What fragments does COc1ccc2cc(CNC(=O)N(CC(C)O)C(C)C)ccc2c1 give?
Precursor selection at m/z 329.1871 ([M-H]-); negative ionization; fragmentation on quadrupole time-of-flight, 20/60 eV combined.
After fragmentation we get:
[142.0425, 9](C10H6O-)  [157.0730, 11]  [212.0704, 100](C13H10NO2-)  [329.1867, 17](C19H25N2O3-)
Collision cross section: 189.8
